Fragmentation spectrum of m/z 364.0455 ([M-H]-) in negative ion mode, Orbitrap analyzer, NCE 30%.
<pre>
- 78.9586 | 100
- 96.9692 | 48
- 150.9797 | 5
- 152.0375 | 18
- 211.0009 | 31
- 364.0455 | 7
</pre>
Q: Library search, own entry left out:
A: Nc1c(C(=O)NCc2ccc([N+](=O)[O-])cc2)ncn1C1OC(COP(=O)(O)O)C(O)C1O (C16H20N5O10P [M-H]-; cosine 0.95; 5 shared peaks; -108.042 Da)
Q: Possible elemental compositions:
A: C11H21ClFNO5S2 (-1.6 ppm), C12H8FN7O6 (+2.1 ppm), C10H13FN5O7P (-2.4 ppm), C11H13ClFN5O6 (-2.9 ppm), C9H21Cl2N5O2S2 (+3.8 ppm); 71 CHNOPSFCl formulas within 5 ppm
Q: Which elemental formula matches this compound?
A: C10H13FN5O7P
Q: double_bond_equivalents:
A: 7
Q: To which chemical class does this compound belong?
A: Nucleosides, nucleotides, and analogues > Purine nucleotides > Purine ribonucleotides
Q: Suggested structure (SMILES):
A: Nc1nc(F)nc2c1ncn2C1OC(COP(=O)(O)O)C(O)C1O
Q: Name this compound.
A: fludarabine phosphate
